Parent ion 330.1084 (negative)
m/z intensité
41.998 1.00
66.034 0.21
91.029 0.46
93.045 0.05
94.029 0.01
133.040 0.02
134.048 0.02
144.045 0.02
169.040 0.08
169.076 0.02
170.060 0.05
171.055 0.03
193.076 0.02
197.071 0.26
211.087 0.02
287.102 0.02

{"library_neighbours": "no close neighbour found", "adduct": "[M-H]-", "formula": "C16H17N3O5", "fragments": "93.045 C5H5N2-; 91.029 C5H3N2-; 41.998 CNO-", "class": "Pyrimidine nucleosides / Pyrimidine 2-deoxyribonucleosides", "smiles": "O=C(Nc1ccn(C2CC(O)C(CO)O2)c(=O)n1)c1ccccc1", "name": "N4-Benzoyl-2'-deoxycytidine", "instrument": "Orbitrap ID-X", "collision_energy": "NCE 60%"}
